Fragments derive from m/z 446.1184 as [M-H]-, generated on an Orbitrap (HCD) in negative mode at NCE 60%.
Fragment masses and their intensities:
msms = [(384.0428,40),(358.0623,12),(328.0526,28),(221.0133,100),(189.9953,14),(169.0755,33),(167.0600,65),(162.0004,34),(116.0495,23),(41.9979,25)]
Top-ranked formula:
C24H21N3O4S
Compound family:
Benzenoids / Naphthalenes
Translate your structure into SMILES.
c12cc(NC(=O)c3[nH]nc4c3CCc3ccccc3-4)ccc1sc(C(=O)OC)c2OCC
Structure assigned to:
METHYL 5-{1H,4H,5H-BENZO[G]INDAZOLE-3-AMIDO}-3-ETHOXY-1-BENZOTHIOPHENE-2-CARBOXYLATE
